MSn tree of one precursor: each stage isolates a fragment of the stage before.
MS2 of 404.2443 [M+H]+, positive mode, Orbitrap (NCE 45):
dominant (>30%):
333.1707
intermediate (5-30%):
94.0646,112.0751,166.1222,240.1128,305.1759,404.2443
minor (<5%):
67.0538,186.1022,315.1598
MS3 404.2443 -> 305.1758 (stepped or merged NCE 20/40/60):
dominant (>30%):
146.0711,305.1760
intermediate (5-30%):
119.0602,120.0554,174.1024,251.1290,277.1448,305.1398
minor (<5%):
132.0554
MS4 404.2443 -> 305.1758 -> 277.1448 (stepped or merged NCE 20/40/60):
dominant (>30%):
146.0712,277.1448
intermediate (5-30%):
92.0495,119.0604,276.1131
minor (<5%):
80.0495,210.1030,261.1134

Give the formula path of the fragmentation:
C24H30N5O+ -(C5H9NO)-> C19H21N4+ -(C2H4)-> C17H17N4+
What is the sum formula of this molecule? C24H29N5O
Proposed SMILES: Cc1ccc(-c2cc3c(N4CCCC(C(=O)NCC5CC5)C4)nccn3n2)c(C)c1
